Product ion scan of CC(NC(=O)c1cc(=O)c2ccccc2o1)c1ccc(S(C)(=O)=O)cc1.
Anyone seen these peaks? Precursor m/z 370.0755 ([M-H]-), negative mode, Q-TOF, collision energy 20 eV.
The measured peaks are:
above 30% of base peak: 145.029 224.038 370.075. 5-30%: 155.017.
